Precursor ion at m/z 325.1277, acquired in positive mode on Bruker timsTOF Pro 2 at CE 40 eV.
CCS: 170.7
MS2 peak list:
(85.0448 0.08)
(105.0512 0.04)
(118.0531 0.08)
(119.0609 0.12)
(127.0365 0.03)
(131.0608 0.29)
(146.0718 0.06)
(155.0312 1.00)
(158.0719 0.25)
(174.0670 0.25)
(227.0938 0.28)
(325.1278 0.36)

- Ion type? [M+H]+
- Calculate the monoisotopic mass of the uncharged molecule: 324.1198
- Which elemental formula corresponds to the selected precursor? C15H16F3N4O+
- What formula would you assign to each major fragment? 227.0938 C12H11N4O+, 131.0608 C8H7N2+, 119.0609 C7H7N2+, 105.0512 C5H7F2+, 85.0448 C5H6F+
- Write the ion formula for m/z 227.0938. C12H11N4O+
- Seeing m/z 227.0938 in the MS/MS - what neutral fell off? C3H5F3
- Formula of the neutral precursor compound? C15H15F3N4O
- how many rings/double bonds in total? 9
- functional_groups: benzene ring; imidazole; trifluoromethyl
- Name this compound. 1-{[5-(1,1,1-trifluoropentan-3-yl)-1,2,4-oxadiazol-3-yl]methyl}-1H-1,3-benzodiazole
- Predicted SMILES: CCC(CC(F)(F)F)c1nc(Cn2cnc3ccccc32)no1
